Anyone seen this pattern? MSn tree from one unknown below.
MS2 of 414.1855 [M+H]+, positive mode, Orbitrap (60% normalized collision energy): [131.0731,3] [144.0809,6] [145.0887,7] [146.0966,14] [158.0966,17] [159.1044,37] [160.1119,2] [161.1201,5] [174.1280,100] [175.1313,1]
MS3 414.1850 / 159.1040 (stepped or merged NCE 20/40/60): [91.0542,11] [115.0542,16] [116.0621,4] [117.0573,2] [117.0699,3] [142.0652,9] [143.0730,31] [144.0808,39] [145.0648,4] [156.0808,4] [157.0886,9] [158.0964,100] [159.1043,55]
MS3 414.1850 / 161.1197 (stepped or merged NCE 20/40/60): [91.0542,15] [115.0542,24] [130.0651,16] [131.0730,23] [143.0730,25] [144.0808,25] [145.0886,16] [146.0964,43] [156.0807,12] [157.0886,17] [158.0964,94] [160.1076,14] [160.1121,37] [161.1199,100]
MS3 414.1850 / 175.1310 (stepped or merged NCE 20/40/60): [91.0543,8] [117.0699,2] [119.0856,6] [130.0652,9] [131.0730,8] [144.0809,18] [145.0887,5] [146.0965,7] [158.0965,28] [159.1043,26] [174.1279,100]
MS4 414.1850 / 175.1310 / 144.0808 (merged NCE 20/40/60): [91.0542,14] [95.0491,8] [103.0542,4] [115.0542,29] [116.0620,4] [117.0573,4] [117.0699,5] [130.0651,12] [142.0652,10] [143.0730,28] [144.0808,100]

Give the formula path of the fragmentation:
C22H28N3O3S+, minus C11H15N2O3S gives C11H13N+
C22H28N3O3S+, minus C11H13N2O3S gives C11H15N+
Q: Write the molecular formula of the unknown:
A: C22H27N3O3S
Q: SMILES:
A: Cc1cc(C)c2c(c1)N(CC(=O)N1c3ccc(S(N)(=O)=O)cc3CC1C)CCC2
